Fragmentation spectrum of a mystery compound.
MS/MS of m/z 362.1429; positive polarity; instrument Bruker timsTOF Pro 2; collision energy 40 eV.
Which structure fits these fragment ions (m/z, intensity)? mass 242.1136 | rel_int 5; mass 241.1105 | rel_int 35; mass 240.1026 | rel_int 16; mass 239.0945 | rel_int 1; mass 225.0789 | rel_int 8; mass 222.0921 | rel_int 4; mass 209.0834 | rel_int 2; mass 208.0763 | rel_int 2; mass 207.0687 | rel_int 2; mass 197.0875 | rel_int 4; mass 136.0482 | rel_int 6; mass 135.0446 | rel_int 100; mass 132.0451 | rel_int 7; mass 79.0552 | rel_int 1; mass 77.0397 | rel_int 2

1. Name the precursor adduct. [M+H]+
2. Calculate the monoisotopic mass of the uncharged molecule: 361.1348
3. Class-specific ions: 135.0446 = methylenedioxybenzyl or methoxybenzoyl
4. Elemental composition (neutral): C19H23NO4S
5. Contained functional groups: amide, methoxy, benzene ring
6. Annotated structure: COc1ccccc1C(=O)Nc1cccc(CS(=O)(=O)C(C)(C)C)c1
